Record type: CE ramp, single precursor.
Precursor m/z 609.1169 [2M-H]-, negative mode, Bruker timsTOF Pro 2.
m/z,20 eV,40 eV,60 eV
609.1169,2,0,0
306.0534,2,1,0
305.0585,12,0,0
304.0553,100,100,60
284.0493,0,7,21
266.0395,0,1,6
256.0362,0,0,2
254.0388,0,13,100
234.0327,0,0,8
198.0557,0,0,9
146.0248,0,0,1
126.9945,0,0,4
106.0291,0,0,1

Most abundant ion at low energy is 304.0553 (C13H13ClF2NO3-); at high energy it is 254.0388 (C12H10ClFNO2-).
1. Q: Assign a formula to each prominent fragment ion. 304.0553 C13H13ClF2NO3-, 284.0493 C13H12ClFNO3-, 254.0388 C12H10ClFNO2-
2. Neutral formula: C13H14ClF2NO3
3. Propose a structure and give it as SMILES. N1(C(=O)c2cc(O)ccc2Cl)CCC(F)(F)C(CO)C1
4. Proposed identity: 4-chloro-3-[4,4-difluoro-3-(hydroxymethyl)piperidine-1-carbonyl]phenol
